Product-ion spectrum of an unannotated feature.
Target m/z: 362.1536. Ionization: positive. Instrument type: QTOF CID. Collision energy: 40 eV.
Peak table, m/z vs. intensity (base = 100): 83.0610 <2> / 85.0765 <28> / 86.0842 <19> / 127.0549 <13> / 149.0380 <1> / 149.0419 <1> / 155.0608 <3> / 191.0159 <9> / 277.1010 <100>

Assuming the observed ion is [M+H]+, M is 362.1536 - 1.0073 = 361.1463 Da.
Taking C18H23N3O3S from the 77 candidates at 10 ppm (+0.9 ppm error, RDBE 9).
Peak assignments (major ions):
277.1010 C14H17N2O2S+, loss of C4H7NO
191.0159 C10H7O2S+, loss of C8H17N3O
127.0549 C10H7+, loss of C8H17N3O3S
86.0842 C4H10N2+, loss of C14H14NO3S
85.0765 C4H9N2+, loss of C14H15NO3S
Substructure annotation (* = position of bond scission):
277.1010 *N1CCN(S(=O)(=O)c2ccc3ccccc3c2)CC1
191.0159 *S(=O)(=O)c1ccc2ccccc2c1
127.0549 *c1ccc2ccccc2c1
86.0842 *N1CCN(*)CC1
We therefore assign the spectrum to CC(C)(N)C(=O)N1CCN(S(=O)(=O)c2ccc3ccccc3c2)CC1, a compound of formula C18H23N3O3S.
